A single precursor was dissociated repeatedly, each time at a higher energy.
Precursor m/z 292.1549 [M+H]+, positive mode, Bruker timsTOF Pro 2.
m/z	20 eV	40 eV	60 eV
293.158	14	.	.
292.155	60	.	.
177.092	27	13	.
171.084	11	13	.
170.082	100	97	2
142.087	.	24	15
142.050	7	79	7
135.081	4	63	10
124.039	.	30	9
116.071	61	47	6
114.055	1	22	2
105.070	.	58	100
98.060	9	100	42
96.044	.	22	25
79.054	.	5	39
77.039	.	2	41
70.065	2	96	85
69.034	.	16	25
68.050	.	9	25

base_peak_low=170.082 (C8H12NO3+); base_peak_high=105.070 (C8H9+)
1. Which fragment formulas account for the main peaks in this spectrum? 177.092 C11H13O2+, 170.082 C8H12NO3+, 142.087 C7H12NO2+, 142.050 C6H8NO3+, 135.081 C9H11O+, 124.039 C6H6NO2+, 116.071 C5H10NO2+, 114.055 C5H8NO2+
2. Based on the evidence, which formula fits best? C16H21NO4
3. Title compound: 1-[3-(2,3-dimethylphenoxy)propanoyl]pyrrolidine-3-carboxylic acid
4. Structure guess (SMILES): Cc1cccc(OCCC(=O)N2CCC(C(=O)O)C2)c1C
